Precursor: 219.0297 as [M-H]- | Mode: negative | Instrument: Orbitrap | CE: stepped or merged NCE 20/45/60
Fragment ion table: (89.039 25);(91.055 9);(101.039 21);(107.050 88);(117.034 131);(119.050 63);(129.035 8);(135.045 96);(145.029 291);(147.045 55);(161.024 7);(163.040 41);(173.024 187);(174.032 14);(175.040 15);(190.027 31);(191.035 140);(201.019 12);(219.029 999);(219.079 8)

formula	C11H8O5
class	Hydrocarbon derivatives > Tropones > Tropolones
groups	phenol, benzene ring
name	Purpurogalline
smiles	O=c1cccc2cc(O)c(O)c(O)c2c1O
